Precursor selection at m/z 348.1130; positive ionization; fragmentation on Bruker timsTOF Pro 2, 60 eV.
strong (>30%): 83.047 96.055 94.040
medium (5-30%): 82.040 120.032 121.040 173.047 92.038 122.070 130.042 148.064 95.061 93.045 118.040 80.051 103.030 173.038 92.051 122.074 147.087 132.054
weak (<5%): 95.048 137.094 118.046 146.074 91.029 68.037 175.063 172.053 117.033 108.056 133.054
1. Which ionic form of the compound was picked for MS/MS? [M+H]+
2. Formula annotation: C15H17N5O3S
3. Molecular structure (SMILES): CCc1noc2ncc(S(=O)(=O)Nc3ccnn3CC3CC3)cc12
4. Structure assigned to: N-[1-(cyclopropylmethyl)-1H-pyrazol-5-yl]-3-ethyl-[1,2]oxazolo[5,4-b]pyridine-5-sulfonamide
